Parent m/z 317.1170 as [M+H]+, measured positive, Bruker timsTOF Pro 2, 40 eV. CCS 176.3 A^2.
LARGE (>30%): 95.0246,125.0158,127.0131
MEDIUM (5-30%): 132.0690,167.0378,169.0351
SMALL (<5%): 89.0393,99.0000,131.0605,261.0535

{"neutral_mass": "316.1091", "precursor_ion": "C16H18ClN4O+", "fragments": "167.0378 C8H8ClN2+; 132.0690 C8H8N2+; 125.0158 C7H6Cl+", "diagnostic_ions": "125.0158 = chlorobenzyl", "formula": "C16H17ClN4O", "rdbe": "10", "groups": "benzene ring; pyrazole; aryl chloride", "smiles": "CC(C)(C)n1cc(-c2nc(Cc3ccccc3Cl)no2)cn1"}
